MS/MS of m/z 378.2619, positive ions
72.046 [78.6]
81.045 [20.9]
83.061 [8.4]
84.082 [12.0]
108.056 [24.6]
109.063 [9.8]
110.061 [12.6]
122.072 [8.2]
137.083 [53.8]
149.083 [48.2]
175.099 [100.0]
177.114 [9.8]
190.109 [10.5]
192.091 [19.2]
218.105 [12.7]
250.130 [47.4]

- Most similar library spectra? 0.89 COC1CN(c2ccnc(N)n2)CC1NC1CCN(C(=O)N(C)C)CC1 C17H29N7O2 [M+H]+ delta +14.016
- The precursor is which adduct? [M+H]+
- Which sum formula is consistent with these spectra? C18H31N7O2
- Elemental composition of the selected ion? C18H32N7O2+
- Fragmentation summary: 175.099 C9H11N4+; 137.083 C6H9N4+; 72.046 C3H6NO+
- The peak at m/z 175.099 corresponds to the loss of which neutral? C9H21N3O2
- Detected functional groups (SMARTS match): methoxy; secondary amine; urea; piperidine; pyrrolidine; pyrimidine
- In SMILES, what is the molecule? CNc1nccc(N2CC(NC3CCN(C(=O)N(C)C)CC3)C(OC)C2)n1
- MS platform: Bruker timsTOF Pro 2
- Which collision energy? 60 eV
- Collision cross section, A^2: 186.2
